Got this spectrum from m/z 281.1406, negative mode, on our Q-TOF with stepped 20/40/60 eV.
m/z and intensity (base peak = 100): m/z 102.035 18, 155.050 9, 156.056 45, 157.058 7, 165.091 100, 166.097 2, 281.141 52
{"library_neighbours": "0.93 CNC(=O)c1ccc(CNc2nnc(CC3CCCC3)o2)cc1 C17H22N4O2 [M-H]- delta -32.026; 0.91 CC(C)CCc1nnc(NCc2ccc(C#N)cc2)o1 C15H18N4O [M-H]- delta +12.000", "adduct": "[M-H]-", "formula": "C16H18N4O", "fragments": "165.091 C8H11N3O-, 156.056 C9H6N3-, 102.035 C7H4N-", "smiles": "N#Cc1cccc(CNc2nnc(C3CCCCC3)o2)c1"}
